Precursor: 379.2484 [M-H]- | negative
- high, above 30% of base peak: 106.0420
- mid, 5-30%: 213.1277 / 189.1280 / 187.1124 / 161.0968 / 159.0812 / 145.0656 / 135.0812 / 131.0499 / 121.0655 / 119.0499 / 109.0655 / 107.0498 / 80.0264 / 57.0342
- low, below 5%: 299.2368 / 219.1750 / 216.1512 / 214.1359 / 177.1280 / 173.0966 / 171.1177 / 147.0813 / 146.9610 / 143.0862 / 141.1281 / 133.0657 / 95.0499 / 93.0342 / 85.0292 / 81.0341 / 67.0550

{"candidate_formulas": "C20H38F2O2S (-1.0 ppm), C16H29FN10 (-1.0 ppm), C22H36O5 (-1.6 ppm), C18H32F4N4 (-1.7 ppm), C15H36N6O3S (-3.4 ppm); 13 CHNOPSFCl formulas within 5 ppm", "formula": "C22H36O5", "precursor_ion": "C22H35O5-", "fragments": "189.1280 C13H17O-; 145.0656 C10H9O-; 121.0655 C8H9O-; 109.0655 C7H9O-; 106.0420 C7H6O-", "rdbe": "5", "groups": "carboxylic acid, ketone, alcohol", "smiles": "CCCCC(C)CC(O)C=CC1C(O)CC(=O)C1CCCCC=CC(=O)O", "name": "Limaprost", "instrument": "Orbitrap ID-X", "collision_energy": "60% (normalized)"}
